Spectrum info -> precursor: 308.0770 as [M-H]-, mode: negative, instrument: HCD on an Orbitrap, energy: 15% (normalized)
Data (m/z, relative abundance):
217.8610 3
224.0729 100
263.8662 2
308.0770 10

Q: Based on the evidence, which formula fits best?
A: C15H16FNO3S
Q: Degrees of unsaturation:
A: 8
Q: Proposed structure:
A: COc1ccc(C(=O)NCC(C)(O)c2cccs2)cc1F
